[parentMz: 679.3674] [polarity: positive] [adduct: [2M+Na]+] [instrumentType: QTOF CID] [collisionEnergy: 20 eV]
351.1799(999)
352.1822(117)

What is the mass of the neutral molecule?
328.1899
Provide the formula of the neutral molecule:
C18H24N4O2
What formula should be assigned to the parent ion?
C36H48N8NaO4+
Top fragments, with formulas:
351.1799 C18H24N4NaO2+
